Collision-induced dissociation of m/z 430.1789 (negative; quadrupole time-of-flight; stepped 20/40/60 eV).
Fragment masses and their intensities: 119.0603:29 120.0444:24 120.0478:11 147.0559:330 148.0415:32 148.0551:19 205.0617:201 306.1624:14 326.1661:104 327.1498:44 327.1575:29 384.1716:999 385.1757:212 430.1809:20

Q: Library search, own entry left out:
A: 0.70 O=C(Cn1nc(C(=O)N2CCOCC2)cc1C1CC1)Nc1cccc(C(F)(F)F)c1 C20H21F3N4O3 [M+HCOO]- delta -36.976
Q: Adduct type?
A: [M+HCOO]-
Q: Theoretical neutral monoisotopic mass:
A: 385.1802
Q: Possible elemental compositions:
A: C21H24FN3O3 (+1.4 ppm), C19H21F2N7 (-5.1 ppm), C17H33Cl2NO4 (+5.3 ppm), C17H20FN9O (+8.3 ppm), C26H24FNO (-9.1 ppm); 75 CHNOPSFCl formulas within 10 ppm
Q: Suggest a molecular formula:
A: C21H24FN3O3
Q: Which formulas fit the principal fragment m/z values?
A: 384.1716 C21H23FN3O3-, 205.0617 C10H9N2O3-, 147.0559 C8H7N2O-
Q: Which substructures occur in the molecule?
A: amide; urea; benzene ring; pyrrolidine; aryl fluoride
Q: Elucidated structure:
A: NC(=O)COc1cccc(CNC(=O)N2CCC(Cc3ccc(F)cc3)C2)c1
Q: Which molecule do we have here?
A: N-{[3-(carbamoylmethoxy)phenyl]methyl}-3-[(4-fluorophenyl)methyl]pyrrolidine-1-carboxamide
